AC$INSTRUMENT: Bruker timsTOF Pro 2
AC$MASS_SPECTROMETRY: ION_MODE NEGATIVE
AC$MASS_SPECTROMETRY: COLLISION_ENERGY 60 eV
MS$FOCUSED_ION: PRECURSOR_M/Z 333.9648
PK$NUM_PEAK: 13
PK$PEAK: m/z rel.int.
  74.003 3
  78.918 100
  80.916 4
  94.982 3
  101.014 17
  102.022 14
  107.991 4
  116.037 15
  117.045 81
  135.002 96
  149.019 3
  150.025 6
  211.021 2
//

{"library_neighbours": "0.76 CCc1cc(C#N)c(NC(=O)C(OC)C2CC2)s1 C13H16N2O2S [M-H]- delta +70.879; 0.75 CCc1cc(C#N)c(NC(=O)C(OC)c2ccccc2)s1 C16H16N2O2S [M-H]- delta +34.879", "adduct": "[M-H]-", "formula": "C13H10BrN3OS", "fragments": "150.025 C7H6N2S-; 135.002 C6H3N2S-; 107.991 C5H2NS-; 102.022 C6H2N2-; 101.014 C6HN2-; 78.918 Br-", "groups": "amide, nitrile, pyridine, thiophene, aryl bromide", "smiles": "Brc1ccc(C(=O)Nc2sc(CC)cc2C#N)nc1", "name": "5-bromo-N-(3-cyano-5-ethylthiophen-2-yl)pyridine-2-carboxamide"}
